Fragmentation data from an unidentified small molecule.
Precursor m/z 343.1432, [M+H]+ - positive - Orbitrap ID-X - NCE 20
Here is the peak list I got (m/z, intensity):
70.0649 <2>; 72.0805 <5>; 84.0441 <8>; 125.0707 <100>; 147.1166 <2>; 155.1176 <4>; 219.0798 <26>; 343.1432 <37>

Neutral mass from [M+H]+: 343.1432 - 1.0073 = 342.1359 Da.
Got 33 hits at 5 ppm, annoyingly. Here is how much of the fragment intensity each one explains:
C14H22N4O4S -0.7 ppm, 100%
C12H16F2N8O2 -1.5 ppm, 100%
C22H18N2O2 -2.6 ppm, 100%
C14H22N4O4S or C22H18N2O2? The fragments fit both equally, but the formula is C14H22N4O4S (-0.7 ppm, RDBE 6).
Proposed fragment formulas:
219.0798 C8H15N2O3S+, loss of C6H8N2O
125.0707 C6H9N2O+, loss of C8H14N2O3S
84.0441 C4H6NO+, loss of C10H17N3O3S
72.0805 C4H10N+, loss of C10H13N3O4S
Suggested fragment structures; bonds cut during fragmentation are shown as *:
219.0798 *C1CCN(S(=O)(=O)N2CCOCC2)C1
125.0707 *Oc1cc(C)nc(C)n1
84.0441 *N1CCOCC1
72.0805 *C1CCN(*)C1
Verdict: 4-({3-[(2,6-dimethylpyrimidin-4-yl)oxy]pyrrolidin-1-yl}sulfonyl)morpholine, formula C14H22N4O4S, SMILES O1CCN(S(=O)(=O)N2CCC(Oc3cc(C)nc(C)n3)C2)CC1.
